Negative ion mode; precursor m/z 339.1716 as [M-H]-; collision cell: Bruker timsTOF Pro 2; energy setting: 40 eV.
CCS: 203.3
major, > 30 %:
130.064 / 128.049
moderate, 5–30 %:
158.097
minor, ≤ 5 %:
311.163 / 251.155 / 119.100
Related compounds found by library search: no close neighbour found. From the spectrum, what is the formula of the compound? C20H24N2O3. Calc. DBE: 10. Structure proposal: O=C(O)C1CCC(C(=O)N2CC3(CCC3)c3ccccc32)N1C1CC1.
